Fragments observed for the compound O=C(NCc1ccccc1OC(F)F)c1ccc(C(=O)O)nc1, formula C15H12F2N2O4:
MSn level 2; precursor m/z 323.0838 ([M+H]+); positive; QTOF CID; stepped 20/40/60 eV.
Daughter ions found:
strong (>30%): 277.079 157.046 109.045
medium (5-30%): 323.085 305.072 134.060 107.050 83.030
Ion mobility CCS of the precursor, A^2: 173.8
